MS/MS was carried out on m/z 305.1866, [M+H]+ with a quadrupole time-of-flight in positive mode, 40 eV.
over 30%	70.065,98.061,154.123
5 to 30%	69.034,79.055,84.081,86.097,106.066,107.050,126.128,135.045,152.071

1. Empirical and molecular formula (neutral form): C17H24N2O3
2. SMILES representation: CC(C)CN1CCC(C(=O)NC(C(=O)O)c2ccccc2)C1
